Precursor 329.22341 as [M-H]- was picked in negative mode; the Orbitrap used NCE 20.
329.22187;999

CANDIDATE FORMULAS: C20H30N2O2 (-0.1 ppm), C13H30N8S (-2.2 ppm), C15H30F4N2O (+3.8 ppm); 7 CHNOPSFCl formulas within 5 ppm
FORMULA: C20H30N2O2
RDBE: 7
